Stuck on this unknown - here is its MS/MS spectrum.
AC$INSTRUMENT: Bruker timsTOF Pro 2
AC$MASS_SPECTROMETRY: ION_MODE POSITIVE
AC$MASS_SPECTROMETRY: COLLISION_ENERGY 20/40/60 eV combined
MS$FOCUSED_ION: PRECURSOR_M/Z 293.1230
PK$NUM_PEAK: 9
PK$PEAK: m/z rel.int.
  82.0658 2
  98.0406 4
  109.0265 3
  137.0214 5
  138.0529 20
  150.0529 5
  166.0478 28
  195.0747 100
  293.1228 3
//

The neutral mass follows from [M+H]+ as 293.1230 - 1.0073 = 292.1157 Da.
Within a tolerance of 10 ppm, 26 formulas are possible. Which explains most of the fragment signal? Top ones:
C11H15F3N4O2 +3.5 ppm, 100%
C9H12N10O2 +4.3 ppm, 97%
C13H16N4O4 -4.9 ppm, 97%
C14H14F2N4O +7.4 ppm, 100%
Fragment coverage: C11H15F3N4O2 equals C14H14F2N4O. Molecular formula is C11H15F3N4O2 (+3.5 ppm, RDBE 5).
Diagnostic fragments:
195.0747 C7H10F3N2O+, loss of C4H6N2O
166.0478 C6H7F3NO+, loss of C5H9N3O
150.0529 C6H7F3N+, loss of C5H9N3O2
138.0529 C5H7F3N+, loss of C6H9N3O2
137.0214 C5H4F3O+, loss of C6H12N4O
109.0265 C4H4F3+, loss of C7H12N4O2
Compound: CCc1nc(CN2CC(C(N)=O)C(C(F)(F)F)C2)no1; Formula: C11H15F3N4O2
